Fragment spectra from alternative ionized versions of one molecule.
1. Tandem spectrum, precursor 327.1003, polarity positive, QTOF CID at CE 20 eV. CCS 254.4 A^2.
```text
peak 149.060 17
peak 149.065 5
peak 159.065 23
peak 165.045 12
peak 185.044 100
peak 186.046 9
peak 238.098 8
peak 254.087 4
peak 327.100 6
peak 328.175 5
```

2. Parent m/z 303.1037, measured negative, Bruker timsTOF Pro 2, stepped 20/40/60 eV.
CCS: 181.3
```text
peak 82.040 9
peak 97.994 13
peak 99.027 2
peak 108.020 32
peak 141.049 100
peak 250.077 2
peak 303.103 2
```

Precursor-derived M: 304.1111 from 327.1003 as [M+Na]+; 304.1110 from 303.1037 as [M-H]-.
Q: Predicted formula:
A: C13H16N6OS
Q: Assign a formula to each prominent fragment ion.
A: from the [M-H]- precursor, 141.049 C6H9N2S-; 108.020 C4H2N3O-; 97.994 C3H2N2S-; 82.040 C3H4N3-
Q: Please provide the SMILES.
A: CCCc1csc(NC(=O)Nc2ccn(CCC#N)n2)n1
